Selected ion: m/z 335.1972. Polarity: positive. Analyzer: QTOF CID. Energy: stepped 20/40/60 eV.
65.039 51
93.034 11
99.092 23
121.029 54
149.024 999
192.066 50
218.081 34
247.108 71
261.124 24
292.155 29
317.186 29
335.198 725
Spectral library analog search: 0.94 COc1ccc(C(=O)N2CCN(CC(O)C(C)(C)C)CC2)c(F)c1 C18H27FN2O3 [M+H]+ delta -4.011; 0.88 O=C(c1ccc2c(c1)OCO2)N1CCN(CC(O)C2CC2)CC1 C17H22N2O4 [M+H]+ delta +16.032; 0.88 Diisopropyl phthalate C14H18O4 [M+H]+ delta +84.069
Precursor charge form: [M+H]+
Computed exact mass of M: 334.1893
Chemical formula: C18H26N2O4
What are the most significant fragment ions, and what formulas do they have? 247.108 C13H15N2O3+; 149.024 C8H5O3+; 121.029 C7H5O2+
2D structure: C(C(O)C(C)(C)C)N1CCN(C(=O)c2cccc3c2OCO3)CC1
